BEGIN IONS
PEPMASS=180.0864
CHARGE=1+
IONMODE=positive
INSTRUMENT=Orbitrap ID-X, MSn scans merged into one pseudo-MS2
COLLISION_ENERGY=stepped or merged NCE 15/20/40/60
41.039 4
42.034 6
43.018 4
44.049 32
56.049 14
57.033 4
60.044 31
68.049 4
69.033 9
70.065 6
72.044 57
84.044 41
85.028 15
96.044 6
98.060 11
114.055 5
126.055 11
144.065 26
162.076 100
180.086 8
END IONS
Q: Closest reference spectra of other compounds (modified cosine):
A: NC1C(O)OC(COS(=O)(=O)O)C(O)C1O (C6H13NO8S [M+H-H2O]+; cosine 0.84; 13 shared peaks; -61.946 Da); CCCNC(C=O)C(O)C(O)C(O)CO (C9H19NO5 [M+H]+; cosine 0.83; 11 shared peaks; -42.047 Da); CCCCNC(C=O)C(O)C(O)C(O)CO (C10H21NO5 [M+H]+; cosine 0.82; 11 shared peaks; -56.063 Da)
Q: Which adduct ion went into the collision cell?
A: [M+H]+
Q: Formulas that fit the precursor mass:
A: C6H13NO5 (-1.4 ppm)
Q: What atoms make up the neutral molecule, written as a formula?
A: C6H13NO5
Q: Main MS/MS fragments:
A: 162.076 C6H12NO4+; 84.044 C4H6NO+; 72.044 C3H6NO+; 60.044 C2H6NO+; 44.049 C2H6N+
Q: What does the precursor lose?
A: H2O (water) to 162.076
Q: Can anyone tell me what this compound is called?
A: Kanosamine
Q: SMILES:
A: OC(C(O)CO)C(N)C(O)C=O
